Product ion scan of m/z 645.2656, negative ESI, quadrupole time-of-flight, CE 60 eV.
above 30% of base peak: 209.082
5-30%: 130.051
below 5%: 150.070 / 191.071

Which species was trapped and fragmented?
[2M-H]-
What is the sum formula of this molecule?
C16H21NO6
State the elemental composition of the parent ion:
C32H41N2O12-
Structure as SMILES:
COc1ccc(CCC(=O)N2CCOCC2C(=O)O)cc1OC
